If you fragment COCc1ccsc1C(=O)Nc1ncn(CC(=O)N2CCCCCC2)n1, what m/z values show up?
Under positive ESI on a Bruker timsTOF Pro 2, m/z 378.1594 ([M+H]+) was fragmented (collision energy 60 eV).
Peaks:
79.054|4 81.071|7 97.011|10 98.097|100 110.006|4 112.113|26 122.007|3 125.006|61 137.017|2 138.002|12 155.017|9 165.013|48 192.023|2 219.034|10
CCS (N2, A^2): 194.4
